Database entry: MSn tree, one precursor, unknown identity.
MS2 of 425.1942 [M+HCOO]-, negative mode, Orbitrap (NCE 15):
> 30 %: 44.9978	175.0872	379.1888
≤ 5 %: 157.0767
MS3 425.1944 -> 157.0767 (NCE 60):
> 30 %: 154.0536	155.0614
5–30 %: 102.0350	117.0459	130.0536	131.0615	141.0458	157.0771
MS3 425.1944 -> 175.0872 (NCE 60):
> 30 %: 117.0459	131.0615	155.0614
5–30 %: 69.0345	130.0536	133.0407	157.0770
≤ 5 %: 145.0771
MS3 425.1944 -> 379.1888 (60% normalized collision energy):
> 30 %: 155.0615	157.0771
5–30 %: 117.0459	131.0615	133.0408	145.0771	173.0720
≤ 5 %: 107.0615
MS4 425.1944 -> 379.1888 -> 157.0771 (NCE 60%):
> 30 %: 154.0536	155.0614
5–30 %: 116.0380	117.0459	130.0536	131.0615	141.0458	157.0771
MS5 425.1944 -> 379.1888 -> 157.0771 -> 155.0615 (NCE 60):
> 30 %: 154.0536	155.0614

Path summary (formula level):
C21H25N6O4- -(C11H16N4O4)-> C10H9N2-
C21H25N6O4- -(C11H14N4O3)-> C10H11N2O-
C21H25N6O4- -(CH2O2)-> C20H23N6O2- -(C10H14N4O2)-> C10H9N2- -(H2)-> C10H7N2-
Give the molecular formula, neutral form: C20H24N6O2. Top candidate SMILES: O=C(Nc1ccccc1N1CCCC1=O)NC1CCCN(c2ncccn2)C1.
